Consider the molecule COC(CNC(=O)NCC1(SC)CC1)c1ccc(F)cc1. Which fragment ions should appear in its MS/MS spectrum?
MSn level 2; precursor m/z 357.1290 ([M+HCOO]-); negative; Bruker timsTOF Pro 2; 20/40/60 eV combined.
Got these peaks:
#m/z (Th);rel_int;assignment
84.045;6;C4H6NO-
134.042;4;C8H5FN-
136.056;100;C8H7FN-
159.059;6;C6H11N2OS-
162.055;13;C9H8NO2-
174.032;5;
194.059;31;
219.097;2;
279.099;58;C14H16FN2OS-
311.122;80;C15H20FN2O2S-
Ion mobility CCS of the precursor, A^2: 183.6
